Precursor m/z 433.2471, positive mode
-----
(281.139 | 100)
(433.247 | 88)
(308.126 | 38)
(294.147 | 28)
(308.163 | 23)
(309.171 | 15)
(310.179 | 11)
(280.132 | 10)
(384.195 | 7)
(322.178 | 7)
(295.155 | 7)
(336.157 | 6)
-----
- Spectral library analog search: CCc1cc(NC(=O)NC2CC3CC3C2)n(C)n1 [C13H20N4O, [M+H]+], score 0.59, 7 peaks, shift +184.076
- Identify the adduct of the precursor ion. [M+H]+
- Anyone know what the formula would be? C23H28N8O
- Key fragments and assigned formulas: 308.163 C16H18N7+; 308.126 C15H14N7O+; 294.147 C15H16N7+
- Functional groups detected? amide, pyridine, imidazole, pyrazole
- Any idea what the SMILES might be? CCn1c(C(=O)N(C2CC2)C2CC2)cc2c3c(ncn3C)c(Nc3cc(C)n(C)n3)nc21
- MS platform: Orbitrap ID-X
- Energy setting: stepped or merged NCE 20/60
